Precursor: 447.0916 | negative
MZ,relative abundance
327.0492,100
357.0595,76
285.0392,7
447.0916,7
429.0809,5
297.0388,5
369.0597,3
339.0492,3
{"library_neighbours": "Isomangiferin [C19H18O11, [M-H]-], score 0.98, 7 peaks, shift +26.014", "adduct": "[M-H]-", "candidate_formulas": "C11H17F4N8O5P (-1.5 ppm), C27H22Cl2O2 (-1.8 ppm), C13H12F4N10O4 (+2.2 ppm), C21H20O11 (-3.8 ppm), C23H23ClFO4P (-4.0 ppm); 176 CHNOPSFCl formulas within 5 ppm", "formula": "C21H20O11", "fragments": "429.0809 C21H17O10-, 357.0595 C18H13O8-, 327.0492 C17H11O7-, 297.0388 C16H9O6-, 285.0392 C15H9O6-", "rdbe": "12", "np_class": "Shikimates and Phenylpropanoids / Flavonoids / Flavones", "smiles": "c1c(O)c(C2OC(CO)C(O)C(O)C2O)c2oc(-c3ccc(O)c(O)c3)cc(=O)c2c1O", "name": "Orientin", "reported_from": "Passiflora incarnata, Vitex polygama, Trollius chinensis, Retama sphaerocarpa, among others", "instrument": "Orbitrap ID-X", "collision_energy": "30% (normalized)"}
